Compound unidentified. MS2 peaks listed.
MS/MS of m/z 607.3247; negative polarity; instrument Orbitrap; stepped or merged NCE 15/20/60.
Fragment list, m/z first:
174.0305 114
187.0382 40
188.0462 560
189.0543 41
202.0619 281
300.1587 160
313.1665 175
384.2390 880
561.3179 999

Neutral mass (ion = [M+HCOO]-): 607.3247 - 44.9982 = 562.3265 Da.
Q: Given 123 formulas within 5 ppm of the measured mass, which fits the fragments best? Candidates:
C29H44F2N6OS -0.1 ppm, 100%
C31H42N6O4 -0.5 ppm, 100%
C26H43ClN10O2 +1.1 ppm, 100%
C25H43N10O3P +1.4 ppm, 100%
Result: C31H42N6O4 (-0.5 ppm, RDBE 14). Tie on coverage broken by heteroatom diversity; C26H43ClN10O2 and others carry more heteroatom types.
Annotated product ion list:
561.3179 C31H41N6O4-, loss of formic acid from the adduct (CH2O2)
313.1665 C17H21N4O2-, loss of C15H22N2O4
202.0619 C10H8N3O2-, loss of C22H35N3O4
189.0543 C9H7N3O2-, loss of C23H36N3O4
188.0462 C9H6N3O2-, loss of C23H37N3O4
Interpreted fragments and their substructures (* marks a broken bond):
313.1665 *N(*)c1ncnc2cc(OCCCN3CCCCC3)c(OC)cc12
Result: Tandutinib | C31H42N6O4 | COc1cc2c(N3CCN(C(=O)Nc4ccc(OC(C)C)cc4)CC3)ncnc2cc1OCCCN1CCCCC1
Compound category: Diazinanes / Piperazines
